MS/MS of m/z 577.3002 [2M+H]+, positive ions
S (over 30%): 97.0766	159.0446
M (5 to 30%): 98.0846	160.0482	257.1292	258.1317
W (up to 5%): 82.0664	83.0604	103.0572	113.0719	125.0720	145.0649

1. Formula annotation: C16H20N2O3
2. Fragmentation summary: 257.1292 C15H17N2O2+; 159.0446 C10H7O2+; 125.0720 C6H9N2O+; 98.0846 C5H10N2+; 97.0766 C5H9N2+
3. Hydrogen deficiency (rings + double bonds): 8
4. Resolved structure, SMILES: COCc1c(C(=O)N2CCNCC2C)oc2ccccc12
5. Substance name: (2S)-1-[3-(methoxymethyl)-1-benzofuran-2-carbonyl]-2-methylpiperazine
6. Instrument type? Bruker timsTOF Pro 2
7. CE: 60 eV
8. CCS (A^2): 238.2
